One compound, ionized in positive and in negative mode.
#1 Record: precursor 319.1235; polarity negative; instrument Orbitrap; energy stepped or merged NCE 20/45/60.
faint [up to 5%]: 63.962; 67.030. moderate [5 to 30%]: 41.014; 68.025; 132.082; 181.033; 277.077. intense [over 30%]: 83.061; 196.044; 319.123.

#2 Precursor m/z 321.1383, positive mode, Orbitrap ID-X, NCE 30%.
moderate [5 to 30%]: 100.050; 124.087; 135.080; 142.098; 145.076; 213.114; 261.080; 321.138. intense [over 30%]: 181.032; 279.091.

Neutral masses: 320.1308 from 319.1235 as [M-H]-; 320.1310 from 321.1383 as [M+H]+.
Formula: C15H20N4O2S
Annotate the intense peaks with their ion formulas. from the [M-H]- precursor, 277.077 C12H13N4O2S-, 196.044 C9H10NO2S-, 181.033 C9H9O2S-, 68.025 C2H2N3-, 67.030 C3H3N2-
Resolved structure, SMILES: CC(C)n1ncnc1CNS(=O)(=O)c1ccc2c(c1)CCC2
